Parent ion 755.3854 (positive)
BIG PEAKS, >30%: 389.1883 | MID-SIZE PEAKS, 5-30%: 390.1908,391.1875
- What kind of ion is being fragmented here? [2M+Na]+
- Molecular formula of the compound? C19H30N2O3S
- Instrument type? Bruker timsTOF Pro 2
- Energy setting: 40 eV
- CCS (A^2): 264.5
